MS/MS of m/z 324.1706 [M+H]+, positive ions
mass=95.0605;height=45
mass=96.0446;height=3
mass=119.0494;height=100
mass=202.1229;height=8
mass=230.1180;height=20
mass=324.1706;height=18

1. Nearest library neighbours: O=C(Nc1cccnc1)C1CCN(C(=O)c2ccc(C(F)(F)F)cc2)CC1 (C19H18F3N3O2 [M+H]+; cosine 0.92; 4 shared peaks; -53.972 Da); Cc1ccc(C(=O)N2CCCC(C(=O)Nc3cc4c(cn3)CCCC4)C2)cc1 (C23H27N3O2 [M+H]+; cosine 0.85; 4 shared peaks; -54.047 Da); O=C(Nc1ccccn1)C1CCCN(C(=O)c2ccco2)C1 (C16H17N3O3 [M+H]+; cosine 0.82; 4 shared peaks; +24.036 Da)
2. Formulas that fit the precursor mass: C19H21N3O2 (-0.2 ppm), C11H22F5N3O2 (+0.3 ppm), C10H23FN7O2P (-0.5 ppm), C13H27Cl2N5 (-3.2 ppm), C12H18FN9O (+4.6 ppm); 14 CHNOPSFCl formulas within 5 ppm
3. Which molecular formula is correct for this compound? C19H21N3O2
4. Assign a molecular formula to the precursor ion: C19H22N3O2+
5. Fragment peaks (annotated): 230.1180 C14H16NO2+; 202.1229 C13H16NO+; 119.0494 C8H7O+; 96.0446 C5H6NO+; 95.0605 C5H7N2+
6. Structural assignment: O=C(Nc1ccncc1)C1CCCN(C(=O)c2ccc(C)cc2)C1
7. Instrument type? Orbitrap ID-X
8. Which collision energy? 30% (normalized)
